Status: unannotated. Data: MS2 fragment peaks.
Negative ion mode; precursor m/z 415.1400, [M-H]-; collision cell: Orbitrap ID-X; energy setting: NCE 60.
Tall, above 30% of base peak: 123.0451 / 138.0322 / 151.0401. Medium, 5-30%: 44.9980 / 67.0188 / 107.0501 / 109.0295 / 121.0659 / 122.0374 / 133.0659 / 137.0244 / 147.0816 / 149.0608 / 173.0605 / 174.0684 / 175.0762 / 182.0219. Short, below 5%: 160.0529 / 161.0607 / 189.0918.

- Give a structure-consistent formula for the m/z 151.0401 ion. C8H7O3-
- Neutral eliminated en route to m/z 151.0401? C14H16O5
- What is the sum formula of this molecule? C22H24O8
- Assigned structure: CC=CC1=CC2=C(CO1)C(=O)C(C)(O)C(OC(=O)c1c(O)cc(OC)c(O)c1C)C2
